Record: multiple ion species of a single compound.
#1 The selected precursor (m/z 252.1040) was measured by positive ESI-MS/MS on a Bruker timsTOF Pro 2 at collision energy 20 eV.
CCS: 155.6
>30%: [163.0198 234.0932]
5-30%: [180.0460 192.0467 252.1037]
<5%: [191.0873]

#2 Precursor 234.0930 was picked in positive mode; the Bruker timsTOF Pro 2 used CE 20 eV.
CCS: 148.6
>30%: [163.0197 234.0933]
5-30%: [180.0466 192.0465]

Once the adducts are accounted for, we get 251.0967 from 252.1040 as [M+H]+; 251.0963 from 234.0930 as [M+H-H2O]+.
Formula: C13H14FNO3
Fragments: from the [M+H-H2O]+ precursor, 192.0465 C10H7FNO2+; 180.0466 C9H7FNO2+; 163.0197 C9H4FO2+
Smiles: CC(CO)CNC(=O)c1cc2cccc(F)c2o1
